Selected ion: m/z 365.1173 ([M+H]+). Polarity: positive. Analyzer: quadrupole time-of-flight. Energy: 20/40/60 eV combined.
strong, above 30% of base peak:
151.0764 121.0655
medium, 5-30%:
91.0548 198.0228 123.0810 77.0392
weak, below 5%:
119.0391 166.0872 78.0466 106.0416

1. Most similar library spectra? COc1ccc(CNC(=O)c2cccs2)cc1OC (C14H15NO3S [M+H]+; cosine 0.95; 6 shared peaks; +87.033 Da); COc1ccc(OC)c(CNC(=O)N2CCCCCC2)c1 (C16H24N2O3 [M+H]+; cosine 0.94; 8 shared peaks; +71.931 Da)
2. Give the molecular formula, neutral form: C17H20N2O5S
3. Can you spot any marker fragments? 91.0548 = benzyl/tropylium, 77.0392 = phenyl
4. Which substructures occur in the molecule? amide, methoxy, aniline nitrogen, sulfonamide, benzene ring
5. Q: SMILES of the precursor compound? O(C)c1ccc(OC)c(CNC(=O)c2ccccc2NS(C)(=O)=O)c1
